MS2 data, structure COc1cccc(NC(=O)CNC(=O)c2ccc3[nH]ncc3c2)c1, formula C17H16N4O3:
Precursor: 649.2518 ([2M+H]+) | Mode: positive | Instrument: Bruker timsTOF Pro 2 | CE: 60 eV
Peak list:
145.041(100) 174.065(3) 202.065(6)
